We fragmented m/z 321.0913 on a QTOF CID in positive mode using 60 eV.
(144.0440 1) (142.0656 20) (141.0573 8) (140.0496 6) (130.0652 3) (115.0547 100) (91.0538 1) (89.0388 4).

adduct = [M+H]+
neutral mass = 320.0831
formula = C15H16N2O4S
precursor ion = C15H17N2O4S+
groups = carboxylic acid, sulfonamide, benzene ring, pyridine
smiles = Cc1ccc2cccc(S(=O)(=O)NC3CC(C(=O)O)C3)c2n1
